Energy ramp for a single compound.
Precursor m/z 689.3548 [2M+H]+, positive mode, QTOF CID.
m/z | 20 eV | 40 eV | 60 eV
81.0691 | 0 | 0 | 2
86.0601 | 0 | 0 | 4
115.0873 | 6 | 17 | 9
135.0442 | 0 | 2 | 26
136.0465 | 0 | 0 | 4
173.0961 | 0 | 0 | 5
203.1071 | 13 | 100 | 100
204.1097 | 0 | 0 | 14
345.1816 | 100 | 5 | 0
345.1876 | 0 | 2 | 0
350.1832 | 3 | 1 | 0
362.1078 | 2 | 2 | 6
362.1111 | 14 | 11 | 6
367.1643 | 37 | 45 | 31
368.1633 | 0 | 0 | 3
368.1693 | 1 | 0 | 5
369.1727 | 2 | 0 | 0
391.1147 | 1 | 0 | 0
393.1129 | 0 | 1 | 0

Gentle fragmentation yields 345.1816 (C19H25N2O4+) as the main ion, while stronger fragmentation makes 203.1071 (C13H15O2+) the main ion.
- Assigned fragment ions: 345.1816 C19H25N2O4+; 203.1071 C13H15O2+; 135.0442 C8H7O2+; 115.0873 C5H11N2O+
- Top-ranked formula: C19H24N2O4
- 2D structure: c1c(C2(C(=O)N3CCNC(=O)CC3)CCCCC2)ccc2c1OCO2
- Name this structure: 1-[1-(1,3-dioxaindan-5-yl)cyclohexanecarbonyl]-1,4-diazepan-5-one
